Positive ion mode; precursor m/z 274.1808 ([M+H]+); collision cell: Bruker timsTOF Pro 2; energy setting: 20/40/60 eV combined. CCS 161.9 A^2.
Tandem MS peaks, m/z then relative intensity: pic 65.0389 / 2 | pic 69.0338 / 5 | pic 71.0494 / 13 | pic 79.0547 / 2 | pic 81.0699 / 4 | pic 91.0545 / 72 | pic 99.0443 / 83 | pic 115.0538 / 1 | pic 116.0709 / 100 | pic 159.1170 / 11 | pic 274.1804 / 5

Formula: C17H23NO2
Smiles: O=C(NC1(Cc2ccccc2)CCCC1)C1CCOC1
Name: N-(1-benzylcyclopentyl)oxolane-3-carboxamide
